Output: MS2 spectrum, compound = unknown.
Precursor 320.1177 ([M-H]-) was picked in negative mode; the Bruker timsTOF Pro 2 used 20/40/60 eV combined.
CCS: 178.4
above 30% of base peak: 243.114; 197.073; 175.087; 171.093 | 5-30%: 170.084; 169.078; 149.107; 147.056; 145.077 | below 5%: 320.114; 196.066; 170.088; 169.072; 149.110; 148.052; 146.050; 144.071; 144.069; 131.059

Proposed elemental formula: C16H20ClN3O2
Translate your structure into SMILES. CCNc1cc(C)ccc1NC(=O)CCc1c(C)noc1Cl
Compound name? 3-(5-chloro-3-methyl-1,2-oxazol-4-yl)-N-[2-(ethylamino)-4-methylphenyl]propanamide
